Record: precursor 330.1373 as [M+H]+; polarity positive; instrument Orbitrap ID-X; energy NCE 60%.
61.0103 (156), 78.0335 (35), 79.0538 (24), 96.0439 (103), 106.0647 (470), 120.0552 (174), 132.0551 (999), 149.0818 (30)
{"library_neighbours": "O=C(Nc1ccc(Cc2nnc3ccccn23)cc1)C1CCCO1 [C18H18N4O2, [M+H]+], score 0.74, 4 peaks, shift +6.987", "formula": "C16H19N5OS", "rdbe": "10", "smiles": "CSCCC(C(=O)NCc1nnc2ccccn12)n1cccc1"}
